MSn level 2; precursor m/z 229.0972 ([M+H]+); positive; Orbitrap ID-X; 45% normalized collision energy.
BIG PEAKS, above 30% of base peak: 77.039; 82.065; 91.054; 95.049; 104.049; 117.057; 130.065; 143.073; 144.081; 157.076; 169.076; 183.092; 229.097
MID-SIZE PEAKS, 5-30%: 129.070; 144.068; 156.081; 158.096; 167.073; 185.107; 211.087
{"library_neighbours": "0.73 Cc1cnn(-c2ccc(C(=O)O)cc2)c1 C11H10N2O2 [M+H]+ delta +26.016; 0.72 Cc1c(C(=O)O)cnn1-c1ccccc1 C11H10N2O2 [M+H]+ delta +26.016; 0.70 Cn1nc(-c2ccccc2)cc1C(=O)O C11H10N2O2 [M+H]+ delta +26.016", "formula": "C13H12N2O2", "diagnostic_ions": "77.039 = phenyl", "smiles": "O=C(O)c1cnn(-c2ccccc2)c1C1CC1", "name": "5-cyclopropyl-1-phenyl-1H-pyrazole-4-carboxylic acid"}
